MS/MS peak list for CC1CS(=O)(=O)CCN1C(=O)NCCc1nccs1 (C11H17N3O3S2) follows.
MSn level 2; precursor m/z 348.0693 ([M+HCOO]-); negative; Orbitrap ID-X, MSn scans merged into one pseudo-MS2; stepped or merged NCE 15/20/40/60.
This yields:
mz:41.9983 ab:32, mz:44.9978 ab:39, mz:59.0249 ab:9, mz:63.9623 ab:100, mz:64.9702 ab:8, mz:85.0406 ab:22, mz:148.0437 ab:59, mz:302.0645 ab:61
